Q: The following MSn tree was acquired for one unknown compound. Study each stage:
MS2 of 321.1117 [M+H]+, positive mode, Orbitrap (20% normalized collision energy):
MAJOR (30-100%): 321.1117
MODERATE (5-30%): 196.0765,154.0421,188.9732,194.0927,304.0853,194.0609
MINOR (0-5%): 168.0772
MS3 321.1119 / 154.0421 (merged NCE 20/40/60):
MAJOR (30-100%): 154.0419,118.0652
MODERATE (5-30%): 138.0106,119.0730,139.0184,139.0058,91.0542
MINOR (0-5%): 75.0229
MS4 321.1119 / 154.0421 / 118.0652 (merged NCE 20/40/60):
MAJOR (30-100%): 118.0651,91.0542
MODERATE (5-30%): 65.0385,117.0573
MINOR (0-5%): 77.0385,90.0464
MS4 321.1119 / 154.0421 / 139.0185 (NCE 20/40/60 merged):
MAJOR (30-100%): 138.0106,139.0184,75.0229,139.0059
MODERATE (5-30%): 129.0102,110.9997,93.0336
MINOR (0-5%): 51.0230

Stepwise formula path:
C15H18ClN4O2+, minus C7H9N3O2 gives C8H9ClN+, minus ClH gives C8H8N+
C15H18ClN4O2+, minus C7H9N3O2 gives C8H9ClN+, minus CH3 gives C7H6ClN+
Formula: C15H17ClN4O2
Smiles: O=c1cc(CN2CCN(c3ccc(Cl)cc3)CC2)[nH]c(=O)[nH]1
